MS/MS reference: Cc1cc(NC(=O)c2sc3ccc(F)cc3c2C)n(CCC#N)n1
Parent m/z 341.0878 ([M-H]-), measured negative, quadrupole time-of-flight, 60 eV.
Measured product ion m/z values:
122.0358   100, 165.0181   67, 164.0102   41, 119.0302   15, 145.0115   12, 133.0450   12
99.0246   2
CCS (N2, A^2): 181.0
